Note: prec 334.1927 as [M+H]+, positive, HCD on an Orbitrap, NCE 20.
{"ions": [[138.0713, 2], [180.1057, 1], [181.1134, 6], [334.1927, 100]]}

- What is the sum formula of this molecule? C18H24FN3O2
- Exercise: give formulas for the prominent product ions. 181.1134 C10H14FN2+
- Enter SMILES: CC(C)CN1C(=O)CC(N2CCN(c3ccc(F)cc3)CC2)C1=O
